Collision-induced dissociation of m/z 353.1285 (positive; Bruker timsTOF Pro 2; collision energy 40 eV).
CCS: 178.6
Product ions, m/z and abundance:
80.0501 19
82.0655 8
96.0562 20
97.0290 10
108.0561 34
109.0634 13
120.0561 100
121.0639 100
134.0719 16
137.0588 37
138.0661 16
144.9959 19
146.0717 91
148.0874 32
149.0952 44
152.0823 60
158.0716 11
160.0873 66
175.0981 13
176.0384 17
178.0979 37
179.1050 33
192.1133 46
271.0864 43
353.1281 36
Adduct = [M+H]+
Neutral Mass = 352.1205
Precursor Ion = C15H21N4O4S+
Formula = C15H20N4O4S
Rdbe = 8
Groups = methoxy; aniline nitrogen; sulfonamide; pyrrolidine; furan; pyrimidine
Smiles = COC1CC(CNS(=O)(=O)c2ccc(C)o2)N(c2ccncn2)C1
